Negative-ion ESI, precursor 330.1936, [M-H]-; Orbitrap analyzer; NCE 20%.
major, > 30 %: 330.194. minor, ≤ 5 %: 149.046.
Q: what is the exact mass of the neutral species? 331.2008. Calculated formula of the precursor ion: C17H24N5O2-. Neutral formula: C17H25N5O2. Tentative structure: c12nnc(CCNC(=O)C3CCC(C(C)C)CC3)n1cc[nH]c2=O. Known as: (1r,4r)-N-(2-{8-oxo-7H,8H-[1,2,4]triazolo[4,3-a]pyrazin-3-yl}ethyl)-4-(propan-2-yl)cyclohexane-1-carboxamide.
